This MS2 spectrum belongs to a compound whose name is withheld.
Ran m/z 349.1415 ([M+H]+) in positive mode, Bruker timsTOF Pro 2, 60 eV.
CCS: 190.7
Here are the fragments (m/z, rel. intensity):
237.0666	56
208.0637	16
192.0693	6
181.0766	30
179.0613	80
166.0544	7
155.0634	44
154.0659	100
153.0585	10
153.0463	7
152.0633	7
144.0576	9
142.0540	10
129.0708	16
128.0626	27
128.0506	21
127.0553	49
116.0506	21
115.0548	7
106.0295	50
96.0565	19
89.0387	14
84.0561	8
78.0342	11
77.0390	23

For [M+H]+ the neutral molecule weighs 349.1415 - 1.0073 = 348.1342.
How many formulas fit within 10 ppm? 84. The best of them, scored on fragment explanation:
C15H17FN6O3 -1.1 ppm, 89%
C18H16N6O2 +2.2 ppm, 93%
C16H21N4O3P -2.6 ppm, 91%
C10H20N8O4S +4.0 ppm, 87%
Note: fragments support C18H16N6O2 best. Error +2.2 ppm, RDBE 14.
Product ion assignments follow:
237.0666 C14H9N2O2+, loss of C4H8N4
181.0766 C12H9N2+, loss of C6H8N4O2
179.0613 C12H7N2+, loss of C6H10N4O2
155.0634 C10H7N2+, loss of C8H10N4O2
128.0506 C9H6N+, loss of C9H11N5O2
96.0565 C4H6N3+, loss of C14H11N3O2
77.0390 C6H5+, loss of C12H12N6O2; phenyl
Likely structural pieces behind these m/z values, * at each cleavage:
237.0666 *C(=O)c1cc(-c2ccco2)nn1-c1ccccc1
96.0565 *Cc1nncn1C
77.0390 *c1ccccc1
Assigned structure C(=O)(NCc1nncn1C)c1cc(-c2ccco2)nn1-c1ccccc1; molecular formula C18H16N6O2.
